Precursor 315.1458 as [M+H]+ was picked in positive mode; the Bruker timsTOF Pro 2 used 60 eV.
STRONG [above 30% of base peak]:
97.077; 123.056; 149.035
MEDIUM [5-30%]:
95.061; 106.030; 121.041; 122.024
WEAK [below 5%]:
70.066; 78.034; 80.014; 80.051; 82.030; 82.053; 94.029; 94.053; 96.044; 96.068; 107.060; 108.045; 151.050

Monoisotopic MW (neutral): 314.1379. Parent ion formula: C16H19N4O3+. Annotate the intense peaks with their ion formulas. 149.035 C7H5N2O2+, 123.056 C6H7N2O+, 106.030 C6H4NO+, 97.077 C5H9N2+, 95.061 C5H7N2+. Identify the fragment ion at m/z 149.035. C7H5N2O2+. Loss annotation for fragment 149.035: C9H14N2O. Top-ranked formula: C16H18N4O3. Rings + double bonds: 10. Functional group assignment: amide, benzene ring, pyrazole. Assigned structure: CCCn1nc(C)c(C(=O)Nc2ccc3oc(=O)[nH]c3c2)c1C.
